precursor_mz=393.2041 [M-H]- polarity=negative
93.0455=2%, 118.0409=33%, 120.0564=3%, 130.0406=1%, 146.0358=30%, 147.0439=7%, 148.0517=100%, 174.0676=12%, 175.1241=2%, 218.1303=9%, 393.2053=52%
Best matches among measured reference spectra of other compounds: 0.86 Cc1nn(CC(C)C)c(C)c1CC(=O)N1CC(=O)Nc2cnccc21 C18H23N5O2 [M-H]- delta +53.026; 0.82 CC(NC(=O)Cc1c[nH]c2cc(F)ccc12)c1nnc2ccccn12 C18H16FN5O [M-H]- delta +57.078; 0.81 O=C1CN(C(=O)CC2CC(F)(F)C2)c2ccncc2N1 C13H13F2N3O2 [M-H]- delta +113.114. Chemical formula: C21H26N6O2. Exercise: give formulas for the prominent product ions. 218.1303 C12H16N3O-; 174.0676 C9H8N3O-; 148.0517 C7H6N3O-; 146.0358 C7H4N3O-; 118.0409 C6H4N3-. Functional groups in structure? amide; lactam; pyridine; piperidine; piperazine. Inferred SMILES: CC1CCN(c2ccc(C(=O)Nc3cccnc3N3CCNC(=O)C3)cn2)CC1. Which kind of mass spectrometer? Bruker timsTOF Pro 2. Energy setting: 40 eV. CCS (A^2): 208.5.
